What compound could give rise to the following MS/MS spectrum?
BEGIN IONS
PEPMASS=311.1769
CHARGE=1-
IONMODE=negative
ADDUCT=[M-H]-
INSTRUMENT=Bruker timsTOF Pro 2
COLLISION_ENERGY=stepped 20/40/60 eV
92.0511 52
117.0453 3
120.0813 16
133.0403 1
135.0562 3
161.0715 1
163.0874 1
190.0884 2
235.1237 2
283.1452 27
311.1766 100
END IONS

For [M-H]- the neutral molecule weighs 311.1769 + 1.0073 = 312.1842.
Elemental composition C19H24N2O2 (+1.3 ppm, RDBE 9), picked from 26 formulas within 10 ppm.
Assign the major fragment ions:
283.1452 C17H19N2O2-, loss of ethylene (C2H4)
120.0813 C8H10N-, loss of C11H13NO2
92.0511 C6H6N-, loss of C13H17NO2
Candidate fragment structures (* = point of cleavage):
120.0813 *c1cc[nH]c1C1CCC1
Best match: OCC(Cc1cccc(C)c1)NC(=O)c1cc[nH]c1C1CCC1 [C19H24N2O2]
